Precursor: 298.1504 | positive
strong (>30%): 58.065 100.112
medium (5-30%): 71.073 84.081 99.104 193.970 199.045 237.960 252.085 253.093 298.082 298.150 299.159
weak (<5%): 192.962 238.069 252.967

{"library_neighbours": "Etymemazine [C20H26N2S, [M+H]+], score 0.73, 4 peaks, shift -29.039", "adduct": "[M]+", "neutral_mass": "298.1504", "formula": "C18H22N2S", "precursor_ion": "C18H22N2S+", "fragments": "253.093 C16H15NS+; 199.045 C12H9NS+; 100.112 C6H14N+; 84.081 C5H10N+; 58.065 C3H8N+", "class": "Benzothiazines / Phenothiazines", "smiles": "c12ccccc1Sc1ccccc1N2CC(C)CN(C)C", "name": "trimeprazine", "instrument": "Orbitrap ID-X", "collision_energy": "20% (normalized)"}
